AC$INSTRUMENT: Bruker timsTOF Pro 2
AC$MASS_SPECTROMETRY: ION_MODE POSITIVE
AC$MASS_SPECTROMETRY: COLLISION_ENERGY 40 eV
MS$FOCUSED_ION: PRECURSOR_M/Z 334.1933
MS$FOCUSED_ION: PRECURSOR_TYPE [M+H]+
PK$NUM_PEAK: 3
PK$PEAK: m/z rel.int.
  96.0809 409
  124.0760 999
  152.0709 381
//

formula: C18H24FN3O2
fragments: 152.0709 C8H10NO2+; 124.0760 C7H10NO+; 96.0809 C6H10N+
smiles: c1(C(=O)NCC(c2cccc(F)c2)N(C)C)oc(CCC)nc1C
